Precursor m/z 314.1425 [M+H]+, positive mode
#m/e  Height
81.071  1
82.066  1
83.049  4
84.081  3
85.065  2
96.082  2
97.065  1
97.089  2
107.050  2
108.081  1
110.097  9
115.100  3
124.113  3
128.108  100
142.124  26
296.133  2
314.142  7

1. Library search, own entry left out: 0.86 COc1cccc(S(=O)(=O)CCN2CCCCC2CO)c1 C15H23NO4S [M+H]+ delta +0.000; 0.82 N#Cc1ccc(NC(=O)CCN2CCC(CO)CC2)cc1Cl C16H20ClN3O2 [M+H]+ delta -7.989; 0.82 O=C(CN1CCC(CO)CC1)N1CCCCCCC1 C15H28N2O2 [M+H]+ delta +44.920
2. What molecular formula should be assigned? C15H23NO4S
3. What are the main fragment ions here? 142.124 C8H16NO+, 128.108 C7H14NO+, 124.113 C8H14N+, 110.097 C7H12N+, 83.049 C5H7O+
4. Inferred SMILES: COc1cccc(S(=O)(=O)CCN2CCC(CO)CC2)c1
5. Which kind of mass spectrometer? Bruker timsTOF Pro 2
6. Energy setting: 40 eV
7. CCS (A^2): 174.7
